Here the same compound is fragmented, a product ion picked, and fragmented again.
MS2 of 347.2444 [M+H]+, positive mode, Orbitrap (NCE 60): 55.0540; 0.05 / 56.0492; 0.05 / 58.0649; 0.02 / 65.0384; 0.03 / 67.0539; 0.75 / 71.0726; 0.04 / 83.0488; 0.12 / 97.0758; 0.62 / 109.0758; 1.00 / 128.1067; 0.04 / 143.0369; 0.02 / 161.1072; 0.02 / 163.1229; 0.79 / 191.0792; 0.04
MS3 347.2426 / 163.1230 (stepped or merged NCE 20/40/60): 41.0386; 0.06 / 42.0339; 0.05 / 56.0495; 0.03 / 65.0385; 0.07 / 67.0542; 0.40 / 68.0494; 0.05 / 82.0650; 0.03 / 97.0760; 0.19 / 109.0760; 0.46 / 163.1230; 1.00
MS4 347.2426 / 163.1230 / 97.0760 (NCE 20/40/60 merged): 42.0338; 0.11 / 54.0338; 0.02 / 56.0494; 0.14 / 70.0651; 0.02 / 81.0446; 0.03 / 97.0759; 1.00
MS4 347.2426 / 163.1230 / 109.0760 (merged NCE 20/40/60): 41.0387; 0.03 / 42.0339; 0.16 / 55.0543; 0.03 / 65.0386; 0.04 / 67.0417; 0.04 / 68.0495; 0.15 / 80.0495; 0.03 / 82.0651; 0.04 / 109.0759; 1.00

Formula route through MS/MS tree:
C19H31N4O2+, minus C9H16N2O2 gives C10H15N2+, minus C5H6 gives C5H9N2+
C19H31N4O2+, minus C9H16N2O2 gives C10H15N2+, minus C4H6 gives C6H9N2+
Formula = C19H30N4O2
Smiles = Cn1cc(CN2CCN(C(=O)C3CCCO3)CC2)c(C2CCCC2)n1
